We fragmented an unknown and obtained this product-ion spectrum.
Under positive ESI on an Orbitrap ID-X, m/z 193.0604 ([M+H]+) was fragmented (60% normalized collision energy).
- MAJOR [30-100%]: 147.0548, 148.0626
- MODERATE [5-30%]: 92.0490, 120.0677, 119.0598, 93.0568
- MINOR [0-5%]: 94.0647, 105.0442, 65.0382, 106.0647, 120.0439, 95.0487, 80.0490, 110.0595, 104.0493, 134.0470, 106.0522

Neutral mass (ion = [M+H]+): 193.0604 - 1.0073 = 192.0531 Da.
Exam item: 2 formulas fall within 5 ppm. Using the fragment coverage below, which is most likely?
C7H10F2N2S -0.8 ppm, 22%
C9H8N2O3 -1.9 ppm, 100%
C7H10F2N2S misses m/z 147.0548; C9H8N2O3 gets it as C8H7N2O+.
Top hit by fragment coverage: C9H8N2O3 [-1.9 ppm, RDBE 7]
Can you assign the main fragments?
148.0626 C8H8N2O+, loss of CHO2
147.0548 C8H7N2O+, loss of formic acid (or H2O + CO) (CH2O2)
120.0677 C7H8N2+, loss of C2HO3
119.0598 C7H7N2+, loss of C2H2O3
105.0442 C6H5N2+, loss of C3H4O3
Fragment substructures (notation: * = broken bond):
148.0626 *Cc1ccc2[nH]c(=O)[nH]c2c1
147.0548 *Cc1ccc2[nH]c(=O)[nH]c2c1
Confirmed: O=C(O)Cc1ccc2[nH]c(=O)[nH]c2c1 (C9H8N2O3).
